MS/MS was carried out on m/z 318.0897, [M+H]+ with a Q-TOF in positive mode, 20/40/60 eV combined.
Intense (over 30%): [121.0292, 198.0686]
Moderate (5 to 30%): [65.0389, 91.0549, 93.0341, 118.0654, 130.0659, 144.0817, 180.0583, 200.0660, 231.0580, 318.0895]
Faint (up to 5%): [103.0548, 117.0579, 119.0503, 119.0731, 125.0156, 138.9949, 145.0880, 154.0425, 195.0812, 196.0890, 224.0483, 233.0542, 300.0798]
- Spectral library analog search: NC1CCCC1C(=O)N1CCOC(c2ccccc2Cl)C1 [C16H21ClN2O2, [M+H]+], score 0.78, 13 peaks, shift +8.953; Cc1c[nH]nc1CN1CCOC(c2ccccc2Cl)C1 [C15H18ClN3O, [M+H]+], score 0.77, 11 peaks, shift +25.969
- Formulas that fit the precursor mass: C9H16N7O2PS (+0.1 ppm), C17H16ClNO3 (+1.7 ppm), C15H18ClF2NS (+2.4 ppm), C7H14ClF2N7O3 (+3.0 ppm), C11H16F4NO3P (+6.4 ppm); 60 CHNOPSFCl formulas within 10 ppm
- Top-ranked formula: C17H16ClNO3
- Can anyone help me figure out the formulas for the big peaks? 198.0686 C10H13ClNO+, 121.0292 C7H5O2+, 93.0341 C6H5O+
- Canonical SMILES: O=C(c1ccccc1O)N1CCOC(c2ccccc2Cl)C1
- State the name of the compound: 2-[2-(2-chlorophenyl)morpholine-4-carbonyl]phenol
